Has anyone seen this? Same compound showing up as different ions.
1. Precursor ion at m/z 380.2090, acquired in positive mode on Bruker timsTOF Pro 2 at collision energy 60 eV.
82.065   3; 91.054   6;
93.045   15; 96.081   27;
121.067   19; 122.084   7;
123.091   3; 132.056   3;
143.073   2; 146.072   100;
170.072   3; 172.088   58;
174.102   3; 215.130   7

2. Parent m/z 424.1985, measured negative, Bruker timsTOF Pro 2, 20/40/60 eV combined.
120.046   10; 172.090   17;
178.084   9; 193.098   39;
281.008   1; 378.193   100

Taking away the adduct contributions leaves 379.2017 from 380.2090 as [M+H]+; 379.2003 from 424.1985 as [M+HCOO]-.
Deduce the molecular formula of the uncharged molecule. C21H25N5O2. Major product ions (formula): from the [M+HCOO]- precursor, 378.193 C21H24N5O2-; 193.098 C10H13N2O2-; 172.090 C10H10N3-; 120.046 C7H6NO-. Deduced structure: COc1cccc(CNC(=O)CN2CCCC(c3nnc4ccccn34)C2)c1. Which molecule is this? N-[(3-methoxyphenyl)methyl]-2-(3-{[1,2,4]triazolo[4,3-a]pyridin-3-yl}piperidin-1-yl)acetamide.
